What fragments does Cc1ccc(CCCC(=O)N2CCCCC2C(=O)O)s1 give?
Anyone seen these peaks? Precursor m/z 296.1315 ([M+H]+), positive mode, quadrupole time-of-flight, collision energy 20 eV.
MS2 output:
STRONG (30-100%):
130.087 [C6H12NO2+]	167.053 [C9H11OS+]
MEDIUM (5-30%):
84.081 [C5H10N+]
WEAK (0-5%):
111.027 [C6H7S+]	139.058 [C8H11S+]	149.043 [C9H9S+]	296.132 [C15H22NO3S+]
Collision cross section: 164.6
